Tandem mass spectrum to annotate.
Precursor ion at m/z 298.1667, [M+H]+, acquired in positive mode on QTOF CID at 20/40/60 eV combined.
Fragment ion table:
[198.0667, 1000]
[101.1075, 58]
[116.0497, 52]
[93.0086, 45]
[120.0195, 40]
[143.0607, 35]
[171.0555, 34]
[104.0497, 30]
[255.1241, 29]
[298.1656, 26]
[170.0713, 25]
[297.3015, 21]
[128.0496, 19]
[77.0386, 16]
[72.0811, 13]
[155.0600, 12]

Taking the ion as [M+H]+, the neutral mass is 298.1667 - 1.0073 = 297.1594 Da.
Candidate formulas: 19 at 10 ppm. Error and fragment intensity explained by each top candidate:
C8H21ClFN9 +0.6 ppm, 75%
C16H19N5O +1.6 ppm, 98%
C13H20FN5O2 -2.3 ppm, 18%
C14H24N3O2P -4.0 ppm, 18%
In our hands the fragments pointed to C16H19N5O: +1.6 ppm, RDBE 10.
How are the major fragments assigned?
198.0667 C11H8N3O+, loss of C5H12N2
120.0195 C5H2N3O+, loss of C11H18N2
101.1075 C5H13N2+, loss of C11H7N3O
Parts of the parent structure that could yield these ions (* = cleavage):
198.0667 *C(=O)Nc1cnc(-c2ccccc2)nc1
120.0195 *C(=O)Nc1cnc(*)nc1
101.1075 *N1CC(N(C)C)C1
Output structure CN(C)C1CN(C(=O)Nc2cnc(-c3ccccc3)nc2)C1, formula C16H19N5O.
